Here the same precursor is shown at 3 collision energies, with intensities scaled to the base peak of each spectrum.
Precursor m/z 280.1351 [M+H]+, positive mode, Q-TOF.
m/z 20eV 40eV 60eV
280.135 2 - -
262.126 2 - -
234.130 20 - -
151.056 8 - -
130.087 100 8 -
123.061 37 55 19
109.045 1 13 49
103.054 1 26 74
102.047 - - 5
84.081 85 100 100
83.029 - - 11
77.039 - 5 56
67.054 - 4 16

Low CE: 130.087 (C6H12NO2+) most intense. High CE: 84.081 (C5H10N+) most intense.
Formula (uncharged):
C15H18FNO3
Propose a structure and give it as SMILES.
O=C(CCc1ccccc1F)NC1(C(=O)O)CCCC1
